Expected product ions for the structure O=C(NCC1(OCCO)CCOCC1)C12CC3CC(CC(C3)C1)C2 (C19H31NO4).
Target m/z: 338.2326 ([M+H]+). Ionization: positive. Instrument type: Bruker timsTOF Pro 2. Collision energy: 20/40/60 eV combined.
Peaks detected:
strong (>30%): 135.1173 [C10H15+] 276.1966 [C17H26NO2+]
medium (5-30%): 93.0701 [C7H9+] 97.0653 [C6H9O+] 338.2331 [C19H32NO4+]
weak (<5%): 79.0549 [C6H7+] 96.0811 [C6H10N+] 107.0860 [C8H11+] 180.1390 [C11H18NO+] 246.1860 [C16H24NO+]
